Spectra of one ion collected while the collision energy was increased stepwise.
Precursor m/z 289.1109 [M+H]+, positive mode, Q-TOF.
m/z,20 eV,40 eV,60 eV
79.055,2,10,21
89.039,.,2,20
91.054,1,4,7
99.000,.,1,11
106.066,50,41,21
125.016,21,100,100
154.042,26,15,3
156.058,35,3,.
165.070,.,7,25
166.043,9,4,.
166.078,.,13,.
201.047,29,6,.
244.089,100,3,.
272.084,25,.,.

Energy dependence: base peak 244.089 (C15H15ClN+) at low CE -> 125.016 (C7H6Cl+) at high CE.
Fragments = 272.084 C16H15ClNO+; 244.089 C15H15ClN+; 156.058 C8H11ClN+; 154.042 C8H9ClN+; 125.016 C7H6Cl+; 106.066 C7H8N+; 89.039 C7H5+; 79.055 C6H7+
Formula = C16H17ClN2O
Smiles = CN(Cc1ccccc1Cl)C(=O)C(N)c1ccccc1
